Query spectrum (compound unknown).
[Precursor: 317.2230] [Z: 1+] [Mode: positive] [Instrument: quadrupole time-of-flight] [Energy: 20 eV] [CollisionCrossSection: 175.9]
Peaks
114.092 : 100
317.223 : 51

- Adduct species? [M+H]+
- Which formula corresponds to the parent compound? C19H28N2O2
- Please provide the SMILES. CCN1CCOCC1C(=O)NCC1(Cc2ccccc2)CCC1
- Name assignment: N-[(1-benzylcyclobutyl)methyl]-4-ethylmorpholine-3-carboxamide
